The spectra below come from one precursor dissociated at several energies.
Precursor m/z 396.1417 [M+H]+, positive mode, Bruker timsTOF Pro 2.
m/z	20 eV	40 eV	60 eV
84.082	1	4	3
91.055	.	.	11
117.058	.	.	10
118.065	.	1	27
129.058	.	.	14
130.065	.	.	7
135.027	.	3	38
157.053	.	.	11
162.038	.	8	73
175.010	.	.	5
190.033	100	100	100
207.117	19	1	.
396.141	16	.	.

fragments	190.033 C10H8NOS+; 162.038 C9H8NS+; 157.053 C10H7NO+
formula	C18H25N3O3S2
smiles	CCN(C1CCN(C(=O)c2c[nH]cc2-c2ccc(C)s2)CC1)S(C)(=O)=O
